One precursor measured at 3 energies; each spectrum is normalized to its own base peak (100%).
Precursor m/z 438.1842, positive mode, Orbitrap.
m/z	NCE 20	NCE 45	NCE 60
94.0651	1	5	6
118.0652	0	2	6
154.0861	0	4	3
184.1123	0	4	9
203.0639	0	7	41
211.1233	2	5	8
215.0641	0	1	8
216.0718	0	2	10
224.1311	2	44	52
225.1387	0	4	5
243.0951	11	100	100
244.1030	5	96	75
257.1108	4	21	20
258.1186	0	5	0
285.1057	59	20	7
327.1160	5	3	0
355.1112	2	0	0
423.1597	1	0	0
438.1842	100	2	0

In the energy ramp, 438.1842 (C24H28N3O3S+) starts as the base peak and 243.0951 (C14H15N2S+) ends as it.
adduct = [M+H]+
fragments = 285.1057 C16H17N2OS+; 257.1108 C15H17N2S+; 244.1030 C14H16N2S+; 243.0951 C14H15N2S+; 203.0639 C11H11N2S+
formula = C24H27N3O3S
smiles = C(=O)(CSC1=NC2(CCCC2)N=C1c1ccc(C)cc1)Nc1cc(OC)ccc1OC
